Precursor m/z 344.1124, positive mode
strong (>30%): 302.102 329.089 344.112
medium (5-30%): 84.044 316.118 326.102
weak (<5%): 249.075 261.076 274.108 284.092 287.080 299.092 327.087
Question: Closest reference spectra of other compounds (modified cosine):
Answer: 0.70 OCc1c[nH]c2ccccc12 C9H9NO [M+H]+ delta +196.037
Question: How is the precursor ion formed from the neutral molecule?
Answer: [M+H]+
Question: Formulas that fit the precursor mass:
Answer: C18H17NO6 (-1.4 ppm), C14H13F4N5O (-1.5 ppm), C11H20ClF2N5OS (+1.8 ppm), C17H12F3N5 (+1.9 ppm), C12H23Cl2N3O4 (-4.2 ppm); 36 CHNOPSFCl formulas within 5 ppm
Question: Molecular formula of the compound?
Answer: C18H17NO6
Question: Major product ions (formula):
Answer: 329.089 C17H15NO6+, 326.102 C18H16NO5+, 316.118 C17H18NO5+, 302.102 C16H16NO5+, 84.044 C4H6NO+
Question: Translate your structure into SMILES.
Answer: CC(=O)c1c(O)c(C)c(O)c2c1OC1=CC(=O)C(=C(C)N)C(=O)C12C
Question: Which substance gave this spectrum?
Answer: Usenamine A
Question: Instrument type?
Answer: Orbitrap ID-X
Question: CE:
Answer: 20% (normalized)
